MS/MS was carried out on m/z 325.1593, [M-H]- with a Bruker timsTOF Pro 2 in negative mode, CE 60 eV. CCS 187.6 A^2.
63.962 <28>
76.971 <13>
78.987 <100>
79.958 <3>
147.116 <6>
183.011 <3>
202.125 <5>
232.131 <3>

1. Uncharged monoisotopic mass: 326.1664
2. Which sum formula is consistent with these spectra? C16H26N2O3S
3. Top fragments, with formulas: 78.987 CH3O2S-; 76.971 CHO2S-; 63.962 O2S-
4. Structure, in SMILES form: CN(C)S(=O)(=O)CC(=O)NCCc1ccc(C(C)(C)C)cc1
